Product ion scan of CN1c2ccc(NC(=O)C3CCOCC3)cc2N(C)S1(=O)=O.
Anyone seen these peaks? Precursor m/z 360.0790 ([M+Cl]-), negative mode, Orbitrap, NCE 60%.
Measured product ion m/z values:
m/z  intensità  assegnazione
148.087  1.00
260.139  0.50  C14H18N3O2-
244.108  0.31
